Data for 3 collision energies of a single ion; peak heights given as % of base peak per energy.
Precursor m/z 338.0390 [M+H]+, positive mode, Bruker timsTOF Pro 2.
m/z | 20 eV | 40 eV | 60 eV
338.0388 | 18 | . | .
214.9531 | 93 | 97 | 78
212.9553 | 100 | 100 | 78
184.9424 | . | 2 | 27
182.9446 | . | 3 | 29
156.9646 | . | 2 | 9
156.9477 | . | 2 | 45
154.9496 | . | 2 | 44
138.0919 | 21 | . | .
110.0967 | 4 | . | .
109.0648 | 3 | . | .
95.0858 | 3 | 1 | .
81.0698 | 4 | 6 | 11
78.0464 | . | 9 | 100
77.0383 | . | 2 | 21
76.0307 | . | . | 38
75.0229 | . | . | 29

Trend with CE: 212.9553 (C8H6BrO2+) dominant early, 78.0464 (C6H6+) dominant late.
Which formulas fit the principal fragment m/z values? 212.9553 C8H6BrO2+; 182.9446 C7H4BrO+; 154.9496 C6H4Br+; 138.0919 C8H12NO+; 81.0698 C6H9+; 78.0464 C6H6+; 77.0383 C6H5+; 76.0307 C6H4+
What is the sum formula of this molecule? C15H16BrNO3
Proposed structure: O=C(NCc1cc(Br)c2c(c1)OCO2)C1CC=CCC1
